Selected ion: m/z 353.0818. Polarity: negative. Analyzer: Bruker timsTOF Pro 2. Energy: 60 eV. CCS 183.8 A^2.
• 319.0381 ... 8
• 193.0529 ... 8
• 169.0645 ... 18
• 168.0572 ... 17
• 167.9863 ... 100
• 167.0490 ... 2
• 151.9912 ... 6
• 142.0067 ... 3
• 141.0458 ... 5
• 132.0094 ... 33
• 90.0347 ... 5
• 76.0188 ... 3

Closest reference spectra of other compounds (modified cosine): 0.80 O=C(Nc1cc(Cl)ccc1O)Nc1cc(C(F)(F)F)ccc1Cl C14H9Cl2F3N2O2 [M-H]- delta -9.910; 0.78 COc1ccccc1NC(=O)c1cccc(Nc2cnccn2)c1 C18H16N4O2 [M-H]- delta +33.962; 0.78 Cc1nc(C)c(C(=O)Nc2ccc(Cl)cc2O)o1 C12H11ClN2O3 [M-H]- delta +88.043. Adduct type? [M-H]-. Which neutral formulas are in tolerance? C18H15ClN4O2 (+2.0 ppm), C16H11FN6O3 (+4.0 ppm), C13H16Cl2N8 (+4.5 ppm), C12H22N2O6S2 (-8.1 ppm), C15H16ClF5N2 (-8.9 ppm); 127 CHNOPSFCl formulas within 10 ppm. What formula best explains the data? C18H15ClN4O2. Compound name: N-(4-chloro-2-methoxyphenyl)-3-[(pyrazin-2-yl)amino]benzamide. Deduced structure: COc1cc(Cl)ccc1NC(=O)c1cccc(Nc2cnccn2)c1.
